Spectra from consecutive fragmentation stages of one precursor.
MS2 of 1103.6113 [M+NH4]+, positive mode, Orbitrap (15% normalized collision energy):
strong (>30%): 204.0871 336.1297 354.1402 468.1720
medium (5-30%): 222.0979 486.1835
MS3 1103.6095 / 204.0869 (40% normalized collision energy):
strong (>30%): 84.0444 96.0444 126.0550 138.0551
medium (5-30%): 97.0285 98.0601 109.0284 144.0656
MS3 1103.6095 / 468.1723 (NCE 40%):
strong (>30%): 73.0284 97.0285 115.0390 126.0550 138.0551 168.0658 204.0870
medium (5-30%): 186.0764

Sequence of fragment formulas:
C54H91N2O21+, minus C36H61NO8 gives C18H30NO13+
State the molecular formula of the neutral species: C54H87NO21
Structure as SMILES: CC(=O)NC1C(OC2CCC3(C)C(CCC4(C)C3CC=C3C5CC(C)(C)CCC5(C(=O)OC5OC(CO)C(O)C(O)C5O)CCC34C)C2(C)C)OC(COC2OCC(O)C(O)C2OC2OCC(O)C(O)C2O)C(O)C1O
